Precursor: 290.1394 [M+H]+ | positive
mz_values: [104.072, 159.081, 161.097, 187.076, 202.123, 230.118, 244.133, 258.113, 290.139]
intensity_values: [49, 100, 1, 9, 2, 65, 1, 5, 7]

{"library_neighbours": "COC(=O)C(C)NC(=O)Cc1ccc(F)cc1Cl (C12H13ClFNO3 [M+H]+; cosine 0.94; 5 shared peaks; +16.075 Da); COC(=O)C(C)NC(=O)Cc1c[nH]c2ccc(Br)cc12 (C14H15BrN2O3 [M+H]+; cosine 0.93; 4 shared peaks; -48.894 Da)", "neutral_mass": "289.1314", "candidate_formulas": "C9H16F5N5 (-1.6 ppm), C16H19NO4 (+2.5 ppm), C11H19F4NO3 (+7.0 ppm); 22 CHNOPSFCl formulas within 10 ppm", "formula": "C16H19NO4", "fragments": "258.113 C15H16NO3+, 230.118 C14H16NO2+, 187.076 C12H11O2+, 159.081 C11H11O+, 104.072 C4H10NO2+", "name": "methyl (2S)-2-[2-(5,6-dimethyl-1-benzofuran-3-yl)acetamido]propanoate", "smiles": "COC(=O)C(C)NC(=O)Cc1coc2cc(C)c(C)cc12", "instrument": "Bruker timsTOF Pro 2", "collision_energy": "20 eV", "ccs": "168.0"}
